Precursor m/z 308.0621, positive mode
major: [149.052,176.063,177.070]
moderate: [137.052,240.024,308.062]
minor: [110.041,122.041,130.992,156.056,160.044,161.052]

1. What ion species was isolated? [M+H]+
2. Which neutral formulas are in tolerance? C12H10FN5O2S (+2.9 ppm), C8H18FNO6S2 (-3.7 ppm), C11H12ClF6N (-4.6 ppm), C7H16F2N3O4PS (-6.2 ppm), C7H19ClN3O4PS (+8.4 ppm); 63 CHNOPSFCl formulas within 10 ppm
3. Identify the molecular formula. C12H10FN5O2S
4. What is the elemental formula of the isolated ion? C12H11FN5O2S+
5. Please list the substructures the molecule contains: aniline nitrogen; sulfonamide; benzene ring; pyrazole; aryl fluoride
6. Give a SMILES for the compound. O=S(=O)(Nc1cc(F)ccc1-n1cccn1)c1cn[nH]c1
7. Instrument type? Bruker timsTOF Pro 2
8. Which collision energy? 20/40/60 eV combined
